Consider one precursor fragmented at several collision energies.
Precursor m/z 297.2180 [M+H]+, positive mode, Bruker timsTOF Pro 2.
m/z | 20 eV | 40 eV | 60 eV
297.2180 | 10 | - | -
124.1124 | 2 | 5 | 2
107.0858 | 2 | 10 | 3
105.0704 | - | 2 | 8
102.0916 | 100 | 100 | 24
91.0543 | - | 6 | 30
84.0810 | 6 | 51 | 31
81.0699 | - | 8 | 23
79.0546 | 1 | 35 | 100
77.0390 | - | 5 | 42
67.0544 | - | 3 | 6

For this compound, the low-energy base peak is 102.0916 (C5H12NO+) and the high-energy base peak is 79.0546 (C6H7+).
Fragments: 102.0916 C5H12NO+, 91.0543 C7H7+, 84.0810 C5H10N+, 81.0699 C6H9+, 79.0546 C6H7+, 77.0390 C6H5+
Formula: C16H28N2O3
Smiles: C(O)CN(C(=O)NC1CC(OCC)C12CCCC2)C1CC1
